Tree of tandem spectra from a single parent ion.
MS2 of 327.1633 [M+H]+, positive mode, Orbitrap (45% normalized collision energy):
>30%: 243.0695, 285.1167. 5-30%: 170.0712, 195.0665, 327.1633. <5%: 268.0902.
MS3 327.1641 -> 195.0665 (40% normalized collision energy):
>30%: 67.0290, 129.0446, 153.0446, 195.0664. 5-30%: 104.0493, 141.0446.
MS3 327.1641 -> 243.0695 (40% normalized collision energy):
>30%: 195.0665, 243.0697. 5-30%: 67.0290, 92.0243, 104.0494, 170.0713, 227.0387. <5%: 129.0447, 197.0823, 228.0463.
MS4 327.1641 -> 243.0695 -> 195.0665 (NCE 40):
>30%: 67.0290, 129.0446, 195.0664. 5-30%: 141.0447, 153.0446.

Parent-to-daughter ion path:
C18H23N4S+ -(C6H12)-> C12H11N4S+ -(CH4S)-> C11H7N4+
FORMULA	C18H22N4S
SMILES	CCCN(CCC)c1nc(SC)nc(-c2ccccc2)c1C#N
